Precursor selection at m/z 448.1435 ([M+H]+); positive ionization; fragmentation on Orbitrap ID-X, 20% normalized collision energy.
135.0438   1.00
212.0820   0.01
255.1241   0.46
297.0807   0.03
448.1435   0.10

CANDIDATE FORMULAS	C23H21N5O3S (-0.6 ppm), C17H20F3N5O6 (-0.8 ppm), C13H26ClN5O10 (-1.3 ppm), C17H24Cl2FN7O2 (+2.2 ppm), C25H22ClN3O3 (+2.8 ppm); 119 CHNOPSFCl formulas within 5 ppm
FORMULA	C23H21N5O3S
FRAGMENTS	297.0807 C15H13N4OS+; 255.1241 C14H15N4O+; 135.0438 C8H7O2+
DIAGNOSTIC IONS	135.0438 = methylenedioxybenzyl or methoxybenzoyl
CLASS	Organoheterocyclic compounds > Diazinanes > Piperazines
SMILES	S=C(NCc1ccc2c(c1)OCO2)N1CCN(c2ncnc3c2oc2ccccc23)CC1
NAME	Amuvatinib
